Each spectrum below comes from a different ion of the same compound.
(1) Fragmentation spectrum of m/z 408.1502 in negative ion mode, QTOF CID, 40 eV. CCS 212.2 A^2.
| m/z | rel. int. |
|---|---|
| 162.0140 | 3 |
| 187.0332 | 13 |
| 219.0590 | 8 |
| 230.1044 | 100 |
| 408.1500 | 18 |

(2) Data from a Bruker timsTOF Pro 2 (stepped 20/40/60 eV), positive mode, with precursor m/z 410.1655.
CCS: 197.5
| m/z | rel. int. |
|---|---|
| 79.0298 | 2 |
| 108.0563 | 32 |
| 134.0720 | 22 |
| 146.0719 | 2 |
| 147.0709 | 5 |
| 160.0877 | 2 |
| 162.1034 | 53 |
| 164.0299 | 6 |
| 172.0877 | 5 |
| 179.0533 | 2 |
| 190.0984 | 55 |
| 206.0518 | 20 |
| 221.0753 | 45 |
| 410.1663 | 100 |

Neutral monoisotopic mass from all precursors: 409.1575 from 408.1502 as [M-H]-, 409.1582 from 410.1655 as [M+H]+.
Q: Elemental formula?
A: C21H23N5O2S
Q: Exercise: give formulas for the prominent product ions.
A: from the [M-H]- precursor, 219.0590 C11H11N2OS-, 187.0332 C10H7N2S-
Q: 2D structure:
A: COc1ccc(C)cc1-c1csc(NC(=O)C2CCN(c3ncccn3)CC2)n1
